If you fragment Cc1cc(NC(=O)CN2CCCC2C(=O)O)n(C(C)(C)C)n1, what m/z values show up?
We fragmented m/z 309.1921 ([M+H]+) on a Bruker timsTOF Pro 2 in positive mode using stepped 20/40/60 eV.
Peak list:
STRONG (> 30 %): 253.130 / 128.072 / 100.077 / 207.125 | MEDIUM (5–30 %): 98.072 / 138.067 / 70.067 | WEAK (≤ 5 %): 82.066 / 309.193 / 179.130
CCS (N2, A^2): 172.4
